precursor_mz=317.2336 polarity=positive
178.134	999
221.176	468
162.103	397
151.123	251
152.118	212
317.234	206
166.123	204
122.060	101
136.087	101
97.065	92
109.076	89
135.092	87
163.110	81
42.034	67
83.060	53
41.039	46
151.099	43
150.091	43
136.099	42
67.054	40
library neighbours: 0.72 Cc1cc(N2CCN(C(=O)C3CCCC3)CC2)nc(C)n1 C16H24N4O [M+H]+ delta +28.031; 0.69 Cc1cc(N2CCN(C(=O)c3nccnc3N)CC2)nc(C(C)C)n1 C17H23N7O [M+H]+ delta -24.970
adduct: [M+H]+
neutral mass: 316.2263
formula: C18H28N4O
groups: amide, piperazine, pyrimidine
smiles: Cc1cc(N2CCN(C(=O)C3CC3(C)C)CC2)nc(C(C)C)n1
instrument: Orbitrap ID-X, MSn scans merged into one pseudo-MS2
collision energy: NCE 20/40/45/60 merged
